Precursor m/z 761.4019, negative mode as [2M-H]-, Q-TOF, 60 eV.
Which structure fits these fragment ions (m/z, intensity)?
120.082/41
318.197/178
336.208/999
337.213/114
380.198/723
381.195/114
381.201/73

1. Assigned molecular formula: C22H27N3O3
2. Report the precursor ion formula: C44H53N6O6-
3. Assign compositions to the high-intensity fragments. 380.198 C22H26N3O3-, 336.208 C21H26N3O-, 318.197 C21H24N3-
4. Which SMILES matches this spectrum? Cc1cccc(C)c1NC(=O)CN1CCN(Cc2ccc(C(=O)O)cc2)CC1
